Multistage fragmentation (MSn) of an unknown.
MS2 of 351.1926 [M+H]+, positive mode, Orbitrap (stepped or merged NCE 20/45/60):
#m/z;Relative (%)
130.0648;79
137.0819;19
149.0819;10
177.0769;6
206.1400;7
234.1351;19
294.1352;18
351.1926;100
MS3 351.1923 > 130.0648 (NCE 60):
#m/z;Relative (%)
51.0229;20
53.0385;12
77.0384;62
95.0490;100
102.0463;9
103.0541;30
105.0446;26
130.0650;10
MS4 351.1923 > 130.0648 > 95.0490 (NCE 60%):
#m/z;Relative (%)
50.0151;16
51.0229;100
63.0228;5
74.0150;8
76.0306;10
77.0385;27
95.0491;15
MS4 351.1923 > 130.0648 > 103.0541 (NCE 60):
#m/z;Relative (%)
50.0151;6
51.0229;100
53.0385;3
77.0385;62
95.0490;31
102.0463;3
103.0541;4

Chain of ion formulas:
C19H23N6O+ -(C10H15N5O)-> C9H8N+ -(CHN)-> C8H7+
formula	C19H22N6O
smiles	CN1CCN(c2cc(NC(=O)Cn3ccc4ccccc43)ncn2)CC1
